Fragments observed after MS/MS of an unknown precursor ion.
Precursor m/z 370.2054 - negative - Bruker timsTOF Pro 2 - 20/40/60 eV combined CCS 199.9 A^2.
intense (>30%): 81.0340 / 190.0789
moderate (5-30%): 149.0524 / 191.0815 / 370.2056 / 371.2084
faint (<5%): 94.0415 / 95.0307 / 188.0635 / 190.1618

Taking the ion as [M-H]-, the neutral mass is 370.2054 + 1.0073 = 371.2127 Da.
Accurate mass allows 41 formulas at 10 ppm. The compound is C20H26FN5O (+1.4 ppm, 10 rings plus double bonds).
Fragment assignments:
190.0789 C10H9FN3-, loss of C10H16N2O
188.0635 C10H7FN3-, loss of C10H18N2O
95.0307 C6H4F-, loss of C14H21N5O
94.0415 C4H4N3-, loss of C16H21FN2O
81.0340 C5H5O-, loss of C15H20FN5
Which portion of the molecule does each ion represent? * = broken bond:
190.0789 *Nc1ccnn1Cc1ccc(F)cc1
188.0635 *Nc1ccnn1Cc1ccc(F)cc1
95.0307 *c1ccc(F)cc1
94.0415 *Cn1nccc1N*
Name: 3-{1-[(4-fluorophenyl)methyl]-1H-pyrazol-5-yl}-1-[1-(2-methylprop-2-en-1-yl)piperidin-4-yl]urea; Formula: C20H26FN5O; SMILES: C=C(C)CN1CCC(NC(=O)Nc2ccnn2Cc2ccc(F)cc2)CC1
